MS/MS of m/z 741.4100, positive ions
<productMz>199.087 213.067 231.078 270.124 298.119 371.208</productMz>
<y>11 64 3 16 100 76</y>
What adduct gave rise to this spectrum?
[2M+H]+
What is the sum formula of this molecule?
C20H26N4O3
Structural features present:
amide, benzene ring, pyrimidine
Top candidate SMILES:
O=c1c2ccc(C(=O)N(CC)CC(=O)NC(C)(C)C)cc2nc2n1CCC2
Instrument:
Bruker timsTOF Pro 2
Energy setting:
stepped 20/40/60 eV
Collision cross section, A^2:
274.4
